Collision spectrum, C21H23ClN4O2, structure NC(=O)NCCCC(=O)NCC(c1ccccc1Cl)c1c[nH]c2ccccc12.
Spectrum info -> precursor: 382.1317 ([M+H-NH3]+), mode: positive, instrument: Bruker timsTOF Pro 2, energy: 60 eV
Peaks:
30-100%: [101.0386, 102.0466, 118.0655, 119.0728, 137.0156, 154.0421, 218.0966, 219.1032]
5-30%: [69.0338, 75.0226, 91.0545, 115.0545, 117.0570, 125.0160, 142.0657, 162.0100, 204.0819, 217.0887]
CCS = 191.3
